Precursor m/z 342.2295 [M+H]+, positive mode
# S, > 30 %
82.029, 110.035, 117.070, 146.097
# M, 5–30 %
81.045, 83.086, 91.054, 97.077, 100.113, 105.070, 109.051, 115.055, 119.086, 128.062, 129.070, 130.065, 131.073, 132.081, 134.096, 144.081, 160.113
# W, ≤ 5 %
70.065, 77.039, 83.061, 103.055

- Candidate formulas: C19H27N5O (+1.9 ppm), C17H32N3O2P (-2.9 ppm), C11H31N7O3S (+3.9 ppm), C16H33F2NO2S (+6.5 ppm), C15H33ClFN3O2 (-6.8 ppm); 18 CHNOPSFCl formulas within 10 ppm
- Which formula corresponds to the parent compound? C19H27N5O
- Assigned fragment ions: 146.097 C10H12N+, 131.073 C9H9N+, 117.070 C9H9+, 110.035 C4H4N3O+, 91.054 C7H7+
- Any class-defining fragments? 91.054 = benzyl/tropylium
- Annotation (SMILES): Cn1cc(C(=O)NC(CN2CCc3ccccc3C2)C(C)(C)C)nn1
- Instrument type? Bruker timsTOF Pro 2
- Energy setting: 60 eV
- CCS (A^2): 187.3
